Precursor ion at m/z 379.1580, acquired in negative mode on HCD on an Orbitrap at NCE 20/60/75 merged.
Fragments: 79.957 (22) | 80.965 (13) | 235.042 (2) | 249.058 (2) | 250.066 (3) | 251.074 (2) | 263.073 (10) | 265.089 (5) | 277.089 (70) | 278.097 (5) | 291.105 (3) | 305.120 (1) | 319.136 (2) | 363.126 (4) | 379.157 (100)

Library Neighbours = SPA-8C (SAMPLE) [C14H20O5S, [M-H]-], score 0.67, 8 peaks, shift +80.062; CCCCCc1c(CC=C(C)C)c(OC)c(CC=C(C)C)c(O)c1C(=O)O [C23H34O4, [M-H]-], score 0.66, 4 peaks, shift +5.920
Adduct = [M-H]-
Formula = C20H28O5S
Fragments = 278.097 C15H18O3S-, 277.089 C15H17O3S-, 263.073 C14H15O3S-, 80.965 HO3S-, 79.957 O3S-
Smiles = C1CC2C(C)(C(=O)O)CCCC2(C)c2cc(S(=O)(=O)O)c(C(C)C)cc21
Name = Ecabet
